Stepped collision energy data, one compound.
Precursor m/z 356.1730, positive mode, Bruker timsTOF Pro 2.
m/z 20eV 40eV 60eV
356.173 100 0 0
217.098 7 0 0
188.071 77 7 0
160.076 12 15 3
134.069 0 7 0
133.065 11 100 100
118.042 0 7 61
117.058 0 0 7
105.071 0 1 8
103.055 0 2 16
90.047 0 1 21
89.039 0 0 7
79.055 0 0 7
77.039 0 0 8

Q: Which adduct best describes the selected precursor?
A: [M+H]+
Q: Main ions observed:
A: 188.071 C11H10NO2+; 160.076 C10H10NO+; 118.042 C6H4N3+; 90.047 C7H6+
Q: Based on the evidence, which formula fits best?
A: C18H21N5O3
Q: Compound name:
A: 4-[(3S,4S)-4-methoxy-1-{[2-(4-methoxyphenyl)-1,3-oxazol-4-yl]methyl}pyrrolidin-3-yl]-1H-1,2,3-triazole
Q: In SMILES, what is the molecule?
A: COc1ccc(-c2nc(CN3CC(OC)C(c4c[nH]nn4)C3)co2)cc1
